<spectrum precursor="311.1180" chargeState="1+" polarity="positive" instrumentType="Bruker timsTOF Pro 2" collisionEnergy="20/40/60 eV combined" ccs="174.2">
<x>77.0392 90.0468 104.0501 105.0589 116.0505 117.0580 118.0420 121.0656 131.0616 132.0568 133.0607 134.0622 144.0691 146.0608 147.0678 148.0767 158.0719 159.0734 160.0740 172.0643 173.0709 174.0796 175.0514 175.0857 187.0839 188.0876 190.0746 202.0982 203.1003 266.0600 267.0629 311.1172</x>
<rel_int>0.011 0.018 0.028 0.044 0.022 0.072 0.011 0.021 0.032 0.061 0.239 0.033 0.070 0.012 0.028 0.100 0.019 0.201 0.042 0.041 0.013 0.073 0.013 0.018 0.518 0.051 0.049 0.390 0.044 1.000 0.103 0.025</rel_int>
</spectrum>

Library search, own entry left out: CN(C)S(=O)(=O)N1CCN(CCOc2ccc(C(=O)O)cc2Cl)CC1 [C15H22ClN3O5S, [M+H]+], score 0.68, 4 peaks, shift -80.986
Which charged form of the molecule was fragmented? [M+H]+
How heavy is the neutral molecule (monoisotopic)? 310.1100
Candidate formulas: C13H18N4O3S (+2.5 ppm), C11H23N2O4PS (-2.9 ppm), C12H20ClF5O (-5.0 ppm), C15H16F2N2O3 (-7.0 ppm); 45 CHNOPSFCl formulas within 10 ppm
What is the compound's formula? C13H18N4O3S
Neutral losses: C2H7N (dimethylamine or ethylamine) to 266.0600
What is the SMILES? COc1ccc(-c2c[nH]c(CNS(=O)(=O)N(C)C)n2)cc1
Known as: ({[4-(4-methoxyphenyl)-1H-imidazol-2-yl]methyl}sulfamoyl)dimethylamine
